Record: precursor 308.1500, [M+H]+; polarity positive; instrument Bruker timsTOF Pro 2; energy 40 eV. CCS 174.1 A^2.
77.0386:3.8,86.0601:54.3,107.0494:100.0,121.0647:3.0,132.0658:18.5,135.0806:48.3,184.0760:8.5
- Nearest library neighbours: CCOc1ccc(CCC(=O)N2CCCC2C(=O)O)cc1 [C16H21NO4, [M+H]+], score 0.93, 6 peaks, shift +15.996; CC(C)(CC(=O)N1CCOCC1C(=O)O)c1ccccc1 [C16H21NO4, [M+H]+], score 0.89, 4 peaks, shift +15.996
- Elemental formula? C16H21NO5
- Which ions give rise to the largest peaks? 135.0806 C9H11O+; 107.0494 C7H7O+; 86.0601 C4H8NO+
- What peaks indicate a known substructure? 107.0494 = hydroxybenzyl; 77.0386 = phenyl
- Suggested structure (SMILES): C1CN(C(=O)CCc2ccc(OCC)cc2)C(C(=O)O)CO1
